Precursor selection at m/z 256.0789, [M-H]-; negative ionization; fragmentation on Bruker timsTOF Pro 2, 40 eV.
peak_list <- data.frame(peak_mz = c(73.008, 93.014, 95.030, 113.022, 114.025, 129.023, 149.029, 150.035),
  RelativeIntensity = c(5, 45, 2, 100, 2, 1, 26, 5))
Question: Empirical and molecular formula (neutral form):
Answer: C12H13F2NO3
Question: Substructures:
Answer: carboxylic acid; amide; benzene ring; aryl fluoride
Question: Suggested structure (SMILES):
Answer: CCCN(CC(=O)O)C(=O)c1cccc(F)c1F
Question: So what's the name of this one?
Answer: 2-[1-(2,3-difluorophenyl)-N-propylformamido]acetic acid
